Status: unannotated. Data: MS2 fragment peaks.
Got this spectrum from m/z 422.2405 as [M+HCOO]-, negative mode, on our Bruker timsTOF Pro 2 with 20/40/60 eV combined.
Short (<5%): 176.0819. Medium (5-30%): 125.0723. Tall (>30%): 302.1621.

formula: C19H31N5O3
smiles: CC(C)(C)OC(=O)NC1CCCN(C(=O)NCc2cccnc2N(C)C)C1
